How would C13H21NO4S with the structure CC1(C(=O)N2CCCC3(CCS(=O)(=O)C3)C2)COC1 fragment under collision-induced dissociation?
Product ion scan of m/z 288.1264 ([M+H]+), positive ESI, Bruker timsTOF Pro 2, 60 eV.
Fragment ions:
ProductMz,Height [%],Annotation
77.040,88,C6H5+
79.055,97,C6H7+
80.051,9,C5H6N+
81.071,21,C6H9+
91.055,100,C7H7+
93.070,25,C7H9+
94.066,16,C6H8N+
96.081,23,C6H10N+
103.054,9,
105.070,24,C8H9+
107.086,10,C8H11+
110.097,10,C7H12N+
122.097,16,C8H12N+
136.077,9,
138.128,16,C9H16N+
150.093,8,C9H12NO+
